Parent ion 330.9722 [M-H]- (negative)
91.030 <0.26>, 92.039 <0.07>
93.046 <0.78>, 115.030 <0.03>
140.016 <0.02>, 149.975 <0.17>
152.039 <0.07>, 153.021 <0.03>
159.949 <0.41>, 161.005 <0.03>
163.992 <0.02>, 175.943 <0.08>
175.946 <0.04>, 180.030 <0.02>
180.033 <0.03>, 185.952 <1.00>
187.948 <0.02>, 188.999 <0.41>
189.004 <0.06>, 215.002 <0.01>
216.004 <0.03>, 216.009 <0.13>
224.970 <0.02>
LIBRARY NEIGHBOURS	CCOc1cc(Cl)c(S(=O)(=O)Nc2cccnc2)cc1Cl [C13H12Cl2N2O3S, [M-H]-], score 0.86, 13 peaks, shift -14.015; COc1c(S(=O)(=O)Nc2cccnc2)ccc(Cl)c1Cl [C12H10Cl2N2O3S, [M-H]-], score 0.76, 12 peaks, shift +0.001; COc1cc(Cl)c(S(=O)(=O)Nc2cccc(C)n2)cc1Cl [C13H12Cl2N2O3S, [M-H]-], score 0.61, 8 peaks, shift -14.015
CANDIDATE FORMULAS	C12H10Cl2N2O3S (+1.7 ppm), C7H5Cl2F3N6O2 (-2.5 ppm), C10H6ClFN4O4S (+3.7 ppm); 107 CHNOPSFCl formulas within 10 ppm
FORMULA	C12H10Cl2N2O3S
PRECURSOR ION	C12H9Cl2N2O3S-
SMILES	c1ccc(NS(=O)(=O)c2cc(Cl)c(OC)cc2Cl)cn1
NAME	2,5-dichloro-4-methoxy-N-(pyridin-3-yl)benzene-1-sulfonamide
INSTRUMENT	Bruker timsTOF Pro 2
COLLISION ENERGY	60 eV
CCS	167.8
